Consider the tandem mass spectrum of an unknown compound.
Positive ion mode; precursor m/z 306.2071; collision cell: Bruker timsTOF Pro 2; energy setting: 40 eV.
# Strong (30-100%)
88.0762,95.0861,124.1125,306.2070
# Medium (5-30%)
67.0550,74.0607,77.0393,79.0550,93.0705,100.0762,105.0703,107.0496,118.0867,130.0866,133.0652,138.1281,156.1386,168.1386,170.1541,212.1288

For [M+H]+ the neutral molecule weighs 306.2071 - 1.0073 = 305.1998.
10 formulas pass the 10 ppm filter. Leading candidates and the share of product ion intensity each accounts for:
C15H28FNO4 -1.4 ppm, 73%
C18H27NO3 +2.4 ppm, 94%
C12H28N5O2P +5.8 ppm, 79%
C11H24FN7O2 +7.4 ppm, 75%
Fragment-based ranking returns C18H27NO3; error = +2.4 ppm, RDBE = 6.
Assigned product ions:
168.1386 C10H18NO+, loss of C8H10O2
133.0652 C9H9O+, loss of C9H19NO2
130.0866 C6H12NO2+, loss of C12H16O
124.1125 C8H14N+, loss of C10H14O3
105.0703 C8H9+, loss of C10H19NO3
95.0861 C7H11+, loss of C11H17NO3
88.0762 C4H10NO+, loss of C14H18O2
Suggested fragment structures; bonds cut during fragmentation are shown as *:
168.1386 *CN1CCOC2(CCCCC2)C1
133.0652 *CC(*)COc1ccccc1
95.0861 *CC1(*)CCCCC1
Solution: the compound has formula C18H27NO3 and SMILES OC(COc1ccccc1)CN1CCOC2(CCCCC2)C1.
